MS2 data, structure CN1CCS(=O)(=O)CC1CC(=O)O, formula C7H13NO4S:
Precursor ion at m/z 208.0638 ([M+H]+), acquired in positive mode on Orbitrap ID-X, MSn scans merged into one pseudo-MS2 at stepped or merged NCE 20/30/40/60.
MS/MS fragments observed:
42.034(0.296)(C2H4N+) 72.044(0.037)(C3H6NO+) 82.065(0.202)(C5H8N+) 83.073(0.089)(C5H9N+) 84.081(0.068)(C5H10N+) 120.011(0.045)(C3H6NO2S+) 148.043(1.000)(C5H10NO2S+) 208.064(0.213)(C7H14NO4S+)
